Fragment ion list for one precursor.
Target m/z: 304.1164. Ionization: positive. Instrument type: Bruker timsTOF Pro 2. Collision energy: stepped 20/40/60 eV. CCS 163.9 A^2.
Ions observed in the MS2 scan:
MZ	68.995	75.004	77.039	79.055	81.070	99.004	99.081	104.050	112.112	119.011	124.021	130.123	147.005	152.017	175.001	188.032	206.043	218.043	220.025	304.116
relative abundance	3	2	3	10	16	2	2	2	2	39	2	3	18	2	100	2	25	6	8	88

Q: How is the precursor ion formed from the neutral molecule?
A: [M+H]+
Q: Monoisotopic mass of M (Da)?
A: 303.1082
Q: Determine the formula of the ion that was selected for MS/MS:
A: C14H17F3NO3+
Q: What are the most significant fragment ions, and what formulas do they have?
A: 206.043 C8H7F3NO2+; 175.001 C7H2F3O2+; 147.005 C6H2F3O+; 119.011 C5H2F3+; 81.070 C6H9+
Q: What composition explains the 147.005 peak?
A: C6H2F3O+
Q: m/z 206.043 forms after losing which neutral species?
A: C6H10O
Q: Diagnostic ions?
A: 77.039 = phenyl
Q: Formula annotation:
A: C14H16F3NO3
Q: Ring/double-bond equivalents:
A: 6
Q: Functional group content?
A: amide; phenol; benzene ring; aryl fluoride
Q: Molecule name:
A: 2,4,5-trifluoro-3-hydroxy-N-methyl-N-[(oxan-2-yl)methyl]benzamide
Q: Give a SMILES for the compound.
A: CN(CC1CCCCO1)C(=O)c1cc(F)c(F)c(O)c1F
